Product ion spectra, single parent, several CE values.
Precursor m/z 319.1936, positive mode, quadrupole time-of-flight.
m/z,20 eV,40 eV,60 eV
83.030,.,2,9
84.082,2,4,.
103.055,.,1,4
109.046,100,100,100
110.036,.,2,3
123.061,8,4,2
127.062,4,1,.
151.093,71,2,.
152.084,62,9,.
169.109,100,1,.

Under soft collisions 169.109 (C7H13N4O+) leads; under hard collisions 109.046 (C7H6F+) leads.
Adduct	[M+H]+
Fragments	169.109 C7H13N4O+; 152.084 C7H10N3O+; 151.093 C10H12F+; 109.046 C7H6F+
Formula	C17H23FN4O
Name	N-[1-(2-fluorophenyl)-2-methylpropyl]-5-methyl-1-(propan-2-yl)-1H-1,2,3-triazole-4-carboxamide
Smiles	n1(C(C)C)nnc(C(=O)NC(c2ccccc2F)C(C)C)c1C
